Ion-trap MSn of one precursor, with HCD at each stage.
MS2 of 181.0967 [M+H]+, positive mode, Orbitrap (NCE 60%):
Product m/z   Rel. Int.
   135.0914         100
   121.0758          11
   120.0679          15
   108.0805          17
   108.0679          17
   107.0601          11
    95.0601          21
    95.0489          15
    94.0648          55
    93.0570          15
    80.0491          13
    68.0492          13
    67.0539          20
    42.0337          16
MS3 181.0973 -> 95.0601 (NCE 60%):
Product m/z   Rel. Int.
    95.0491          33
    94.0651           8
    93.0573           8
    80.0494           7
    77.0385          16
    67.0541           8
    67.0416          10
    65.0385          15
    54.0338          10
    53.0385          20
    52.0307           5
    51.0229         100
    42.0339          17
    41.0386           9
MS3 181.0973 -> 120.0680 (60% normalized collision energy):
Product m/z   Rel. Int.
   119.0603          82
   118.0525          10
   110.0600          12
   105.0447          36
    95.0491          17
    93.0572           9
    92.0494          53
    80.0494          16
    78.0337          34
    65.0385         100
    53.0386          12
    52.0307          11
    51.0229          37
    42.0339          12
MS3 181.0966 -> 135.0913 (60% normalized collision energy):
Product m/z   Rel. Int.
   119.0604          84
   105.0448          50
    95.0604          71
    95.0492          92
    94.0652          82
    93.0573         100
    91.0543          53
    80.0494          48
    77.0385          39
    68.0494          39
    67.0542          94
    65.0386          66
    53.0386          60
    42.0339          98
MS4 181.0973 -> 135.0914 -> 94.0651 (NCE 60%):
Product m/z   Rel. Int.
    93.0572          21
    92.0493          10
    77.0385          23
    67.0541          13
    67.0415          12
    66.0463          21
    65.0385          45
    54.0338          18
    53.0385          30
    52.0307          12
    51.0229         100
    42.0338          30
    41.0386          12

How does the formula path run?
C9H13N2O2+ -(C4H6O2)-> C5H7N2+
C9H13N2O2+ -(C2H5O2)-> C7H8N2+
C9H13N2O2+ -(CH2O2)-> C8H11N2+ -(C2H3N)-> C6H8N+
Formula: C9H12N2O2
Smiles: Cn1cc2c(n1)CCCC2C(=O)O
